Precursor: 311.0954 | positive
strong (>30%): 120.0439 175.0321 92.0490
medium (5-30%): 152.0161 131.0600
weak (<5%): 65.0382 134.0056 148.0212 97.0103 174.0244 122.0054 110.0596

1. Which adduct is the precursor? [M+H]+
2. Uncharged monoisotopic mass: 310.0888
3. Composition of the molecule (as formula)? C16H14N4OS
4. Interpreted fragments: 175.0321 C9H7N2S+, 131.0600 C8H7N2+, 120.0439 C7H6NO+, 92.0490 C6H6N+
5. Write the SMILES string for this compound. O=C(Cc1cccnc1)NCc1nccnc1-c1ccsc1
6. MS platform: Orbitrap ID-X
7. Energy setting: 60% (normalized)
